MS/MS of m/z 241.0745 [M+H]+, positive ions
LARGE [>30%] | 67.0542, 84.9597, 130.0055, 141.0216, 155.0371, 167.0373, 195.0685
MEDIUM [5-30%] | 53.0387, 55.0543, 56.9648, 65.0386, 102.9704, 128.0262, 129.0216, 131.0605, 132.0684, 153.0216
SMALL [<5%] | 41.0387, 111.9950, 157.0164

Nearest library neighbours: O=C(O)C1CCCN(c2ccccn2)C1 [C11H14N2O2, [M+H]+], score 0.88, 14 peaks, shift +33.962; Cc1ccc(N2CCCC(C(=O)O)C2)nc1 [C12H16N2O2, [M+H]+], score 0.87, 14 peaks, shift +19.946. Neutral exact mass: 240.0666. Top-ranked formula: C11H13ClN2O2. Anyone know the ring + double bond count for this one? 6. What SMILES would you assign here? O=C(O)C1CCCN(c2ncccc2Cl)C1. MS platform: Orbitrap ID-X. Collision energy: NCE 60.
